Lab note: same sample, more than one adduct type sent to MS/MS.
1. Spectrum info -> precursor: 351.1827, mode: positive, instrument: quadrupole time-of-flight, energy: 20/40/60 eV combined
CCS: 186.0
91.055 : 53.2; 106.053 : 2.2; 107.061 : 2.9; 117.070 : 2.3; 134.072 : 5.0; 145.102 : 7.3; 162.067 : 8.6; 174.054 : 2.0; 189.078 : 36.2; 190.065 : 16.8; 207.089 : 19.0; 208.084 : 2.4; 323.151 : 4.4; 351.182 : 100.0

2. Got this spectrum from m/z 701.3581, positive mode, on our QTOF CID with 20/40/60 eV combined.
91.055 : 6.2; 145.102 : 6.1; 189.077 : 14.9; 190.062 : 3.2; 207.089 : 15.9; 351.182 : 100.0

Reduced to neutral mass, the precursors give 350.1754 from 351.1827 as [M+H]+; 350.1754 from 701.3581 as [2M+H]+.
1. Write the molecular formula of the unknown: C20H22N4O2
2. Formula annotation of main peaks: from the [M+H]+ precursor, 207.089 C9H11N4O2+; 189.078 C9H9N4O+; 162.067 C8H8N3O+; 145.102 C11H13+; 91.055 C7H7+
3. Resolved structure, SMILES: Cc1cc(C(=O)NCC2(c3ccccc3)CCC2)c2c(=O)[nH]n(C)c2n1
